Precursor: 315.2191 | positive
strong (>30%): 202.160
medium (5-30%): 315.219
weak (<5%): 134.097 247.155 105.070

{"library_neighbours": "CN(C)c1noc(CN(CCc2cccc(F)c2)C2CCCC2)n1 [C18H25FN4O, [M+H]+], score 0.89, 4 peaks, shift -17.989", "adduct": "[M+H]+", "formula": "C18H26N4O", "smiles": "n1oc(CN(CCc2ccccc2)C2CCCC2)nc1N(C)C", "instrument": "Bruker timsTOF Pro 2", "collision_energy": "20 eV", "ccs": "174.1"}
